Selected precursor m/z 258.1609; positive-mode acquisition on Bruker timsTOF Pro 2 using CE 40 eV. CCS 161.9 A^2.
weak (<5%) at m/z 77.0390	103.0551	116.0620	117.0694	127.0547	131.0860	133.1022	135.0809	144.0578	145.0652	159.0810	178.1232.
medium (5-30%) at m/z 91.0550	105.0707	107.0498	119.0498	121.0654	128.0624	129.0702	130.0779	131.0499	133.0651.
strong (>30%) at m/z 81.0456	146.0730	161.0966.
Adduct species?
[M+H]+
Report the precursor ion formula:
C15H20N3O+
The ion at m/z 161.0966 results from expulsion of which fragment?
C4H7N3
Elemental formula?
C15H19N3O
Sum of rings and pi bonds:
8
Any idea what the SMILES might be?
COc1cccc(C2CCCN2Cc2c[nH]cn2)c1
